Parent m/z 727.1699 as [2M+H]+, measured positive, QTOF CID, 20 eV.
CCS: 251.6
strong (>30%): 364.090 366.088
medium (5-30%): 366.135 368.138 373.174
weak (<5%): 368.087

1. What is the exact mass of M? 363.0808
2. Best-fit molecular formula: C17H18ClN3O2S
